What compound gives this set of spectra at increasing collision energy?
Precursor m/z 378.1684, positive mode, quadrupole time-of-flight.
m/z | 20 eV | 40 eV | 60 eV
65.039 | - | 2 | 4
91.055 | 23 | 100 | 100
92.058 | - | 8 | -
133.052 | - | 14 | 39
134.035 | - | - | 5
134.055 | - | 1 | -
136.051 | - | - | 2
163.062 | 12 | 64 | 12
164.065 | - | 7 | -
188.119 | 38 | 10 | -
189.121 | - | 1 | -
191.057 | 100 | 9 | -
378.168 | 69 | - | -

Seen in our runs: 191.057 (C8H7N4O2+) tops the low-energy scan, 91.055 (C7H7+) tops the high-energy scan.
{"adduct": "[M+H]+", "formula": "C19H19N7O2", "smiles": "Cc1cc(NC(=O)Cn2cnc3c(cnn3C)c2=O)n(Cc2ccccc2)n1"}
